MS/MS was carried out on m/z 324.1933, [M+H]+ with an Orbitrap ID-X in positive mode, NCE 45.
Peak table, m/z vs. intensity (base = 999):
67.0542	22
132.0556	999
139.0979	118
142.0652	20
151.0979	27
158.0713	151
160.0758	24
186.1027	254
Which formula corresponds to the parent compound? C17H21N7. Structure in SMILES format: CN(C)c1cc(NC2CCN(c3cc(C#N)ccn3)CC2)ncn1. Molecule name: 2-(4-{[6-(dimethylamino)pyrimidin-4-yl]amino}piperidin-1-yl)pyridine-4-carbonitrile.
